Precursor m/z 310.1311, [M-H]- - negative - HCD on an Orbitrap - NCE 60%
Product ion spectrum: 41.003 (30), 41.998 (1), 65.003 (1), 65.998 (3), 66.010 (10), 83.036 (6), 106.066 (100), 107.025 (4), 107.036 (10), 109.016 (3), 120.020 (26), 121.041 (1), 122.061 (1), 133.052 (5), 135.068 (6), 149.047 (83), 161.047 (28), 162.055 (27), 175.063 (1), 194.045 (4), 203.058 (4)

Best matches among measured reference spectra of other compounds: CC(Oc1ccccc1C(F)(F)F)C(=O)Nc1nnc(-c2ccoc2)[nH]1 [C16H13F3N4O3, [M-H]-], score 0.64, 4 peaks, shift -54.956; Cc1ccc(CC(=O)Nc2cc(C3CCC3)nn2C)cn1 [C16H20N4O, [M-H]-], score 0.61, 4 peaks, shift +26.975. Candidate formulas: C8H19ClFN9O (-0.4 ppm), C16H17N5O2 (+0.5 ppm), C11H17F4N5O (+4.7 ppm), C14H22N3O3P (-4.8 ppm); 14 CHNOPSFCl formulas within 5 ppm. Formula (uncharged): C16H17N5O2. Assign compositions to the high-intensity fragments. 161.047 C7H5N4O-, 149.047 C6H5N4O-, 120.020 C5H2N3O-, 106.066 C7H8N-, 41.003 C2HO-. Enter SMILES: Cc1ccc(NC(=O)CCc2c(C)nc3nc[nH]n3c2=O)cc1.
